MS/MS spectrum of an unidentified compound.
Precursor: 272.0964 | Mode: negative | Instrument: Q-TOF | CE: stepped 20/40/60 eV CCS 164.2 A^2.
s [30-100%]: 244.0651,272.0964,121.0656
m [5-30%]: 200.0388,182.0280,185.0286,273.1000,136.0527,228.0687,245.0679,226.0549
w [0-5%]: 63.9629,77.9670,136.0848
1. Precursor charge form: [M-H]-
2. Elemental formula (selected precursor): C12H18NO4S-
3. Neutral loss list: C2H4 (ethylene) to 244.0651; C2H6O (ethanol) to 226.0549
4. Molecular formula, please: C12H19NO4S
5. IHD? 4
6. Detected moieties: alcohol; sulfonamide; benzene ring
7. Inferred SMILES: CCOc1cc(C)c(C)cc1S(=O)(=O)NCCO
